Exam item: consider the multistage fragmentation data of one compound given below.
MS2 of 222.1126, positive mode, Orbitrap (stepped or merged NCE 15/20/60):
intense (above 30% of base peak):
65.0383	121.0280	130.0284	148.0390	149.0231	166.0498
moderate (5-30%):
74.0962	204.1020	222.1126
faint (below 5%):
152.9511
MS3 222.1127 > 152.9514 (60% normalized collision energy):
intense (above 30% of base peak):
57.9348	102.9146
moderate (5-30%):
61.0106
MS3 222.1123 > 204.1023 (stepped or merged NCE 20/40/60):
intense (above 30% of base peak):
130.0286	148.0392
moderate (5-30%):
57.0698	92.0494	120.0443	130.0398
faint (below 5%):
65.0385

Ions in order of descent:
C12H16NO3+ -(H2O)-> C12H14NO2+
What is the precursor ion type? [M+H]+. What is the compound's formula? C12H15NO3. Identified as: 2-(tert-butylcarbamoyl)benzoic acid. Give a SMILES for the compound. CC(C)(C)NC(=O)c1ccccc1C(=O)O.
